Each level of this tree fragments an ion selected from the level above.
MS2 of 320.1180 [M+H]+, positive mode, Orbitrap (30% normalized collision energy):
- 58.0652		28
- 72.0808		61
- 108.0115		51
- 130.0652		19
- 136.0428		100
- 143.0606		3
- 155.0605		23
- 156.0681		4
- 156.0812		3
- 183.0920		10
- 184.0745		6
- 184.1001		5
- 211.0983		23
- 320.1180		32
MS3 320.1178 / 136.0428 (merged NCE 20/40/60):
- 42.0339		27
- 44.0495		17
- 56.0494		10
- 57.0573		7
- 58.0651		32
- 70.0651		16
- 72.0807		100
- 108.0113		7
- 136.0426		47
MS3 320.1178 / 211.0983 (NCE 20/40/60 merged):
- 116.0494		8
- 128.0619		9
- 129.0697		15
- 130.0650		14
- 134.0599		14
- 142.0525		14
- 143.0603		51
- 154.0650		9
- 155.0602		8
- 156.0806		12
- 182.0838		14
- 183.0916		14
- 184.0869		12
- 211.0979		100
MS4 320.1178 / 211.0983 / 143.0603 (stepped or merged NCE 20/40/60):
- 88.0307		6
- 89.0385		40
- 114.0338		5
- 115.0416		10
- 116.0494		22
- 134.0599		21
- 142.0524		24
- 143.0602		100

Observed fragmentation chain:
C14H18N5O2S+, minus C10H8N4 gives C4H10NO2S+
C14H18N5O2S+, minus C2H7NO2S gives C12H11N4+
Formula: C14H17N5O2S
Smiles: CN(C)S(=O)(=O)CCn1cc(-c2ccc3[nH]ccc3c2)nn1
